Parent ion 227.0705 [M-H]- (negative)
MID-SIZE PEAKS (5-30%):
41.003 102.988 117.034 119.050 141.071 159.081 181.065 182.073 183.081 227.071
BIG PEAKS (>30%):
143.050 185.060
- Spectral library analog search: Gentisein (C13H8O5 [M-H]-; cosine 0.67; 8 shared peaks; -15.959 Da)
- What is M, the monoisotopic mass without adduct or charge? 228.0786
- MolecularFormula: C14H12O3
- What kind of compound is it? Phenylpropanoids and polyketides / Stilbenes
- Which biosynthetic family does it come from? Shikimates and Phenylpropanoids > Stilbenoids
- Give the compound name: resveratrol
- What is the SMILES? Oc1ccc(C=Cc2cc(O)cc(O)c2)cc1
- Biological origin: Vitis vinifera, Gnetum gnemon, Arachis hypogaea and 104 more
- MS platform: Orbitrap ID-X
- CE: 45% (normalized)
